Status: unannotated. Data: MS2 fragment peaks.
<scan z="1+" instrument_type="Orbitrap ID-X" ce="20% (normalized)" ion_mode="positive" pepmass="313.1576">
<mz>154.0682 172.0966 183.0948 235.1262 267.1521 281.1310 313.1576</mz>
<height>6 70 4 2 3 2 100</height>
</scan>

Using [M+H]+, the arithmetic 313.1576 - 1.0073 gives 312.1503 Da for M.
Candidate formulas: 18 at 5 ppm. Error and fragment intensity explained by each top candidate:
C13H26F2N2S2 -0.7 ppm, 81%
C15H24N2O3S -1.4 ppm, 100%
C12H22F2N2O5 +2.1 ppm, 81%
The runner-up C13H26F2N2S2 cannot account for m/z 267.1521, which C15H24N2O3S explains as C14H23N2OS+.
Fragments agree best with C15H24N2O3S, which has 5 rings plus double bonds and a -1.4 ppm error.
Observed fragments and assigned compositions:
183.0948 C9H15N2S+, loss of C6H10O3
172.0966 C8H14NO3+, loss of C7H11NS
154.0682 C8H12NS+, loss of C7H13NO3
The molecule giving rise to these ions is CC(C)(C)c1csc(CN2CCC(OC)(C(=O)O)CC2)n1 (C15H24N2O3S).
